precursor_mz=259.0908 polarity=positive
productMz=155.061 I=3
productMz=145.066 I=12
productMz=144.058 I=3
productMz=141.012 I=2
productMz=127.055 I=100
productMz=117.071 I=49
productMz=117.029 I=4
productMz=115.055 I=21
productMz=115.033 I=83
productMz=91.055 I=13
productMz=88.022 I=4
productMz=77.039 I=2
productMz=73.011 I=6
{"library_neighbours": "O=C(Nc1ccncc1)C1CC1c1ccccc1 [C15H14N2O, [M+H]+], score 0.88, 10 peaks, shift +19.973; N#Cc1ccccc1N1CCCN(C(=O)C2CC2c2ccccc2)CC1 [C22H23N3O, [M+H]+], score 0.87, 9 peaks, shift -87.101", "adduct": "[M+H]+", "candidate_formulas": "C6H16ClFN6S (+2.1 ppm), C14H14N2OS (+3.3 ppm), C11H12F2N2O3 (+7.5 ppm); 28 CHNOPSFCl formulas within 10 ppm", "formula": "C14H14N2OS", "fragments": "127.055 C10H7+; 117.071 C9H9+; 115.033 C4H7N2S+", "smiles": "Cc1csc(NC(=O)C2CC2c2ccccc2)n1", "name": "N-(4-methyl-1,3-thiazol-2-yl)-2-phenylcyclopropane-1-carboxamide", "instrument": "Bruker timsTOF Pro 2", "collision_energy": "40 eV", "ccs": "163.8"}
